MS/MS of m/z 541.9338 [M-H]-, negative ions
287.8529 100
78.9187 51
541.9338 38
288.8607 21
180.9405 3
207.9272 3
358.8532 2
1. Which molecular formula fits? C22H15Br2N3O4
2. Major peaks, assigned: 288.8607 C7H3Br2N2O-; 78.9187 Br-
3. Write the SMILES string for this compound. O(c1ccccc1)c1ccc(CNC(=O)c2nc(-c3cc(Br)c(O)c(Br)c3)no2)cc1
4. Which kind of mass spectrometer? Orbitrap ID-X
5. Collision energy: NCE 20/30/60 merged
